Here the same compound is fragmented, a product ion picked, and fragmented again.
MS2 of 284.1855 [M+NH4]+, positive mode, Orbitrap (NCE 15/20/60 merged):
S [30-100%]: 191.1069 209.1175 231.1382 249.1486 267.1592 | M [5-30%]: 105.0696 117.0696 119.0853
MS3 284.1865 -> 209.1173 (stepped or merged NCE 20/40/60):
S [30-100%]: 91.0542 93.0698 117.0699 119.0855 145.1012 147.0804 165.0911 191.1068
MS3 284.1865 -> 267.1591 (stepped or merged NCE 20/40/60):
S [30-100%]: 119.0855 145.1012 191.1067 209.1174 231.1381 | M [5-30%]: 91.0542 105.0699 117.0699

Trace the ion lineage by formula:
C15H26NO4+ -(C3H9NO)-> C12H17O3+
C15H26NO4+ -(H3N)-> C15H23O4+
{"formula": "C15H22O4", "class": "Alcohols and polyols", "smiles": "OC(=O)C(=C)C1CCC2(C)CCC(O)C2(C(C)=O)C1", "name": "Cyperanic acid"}
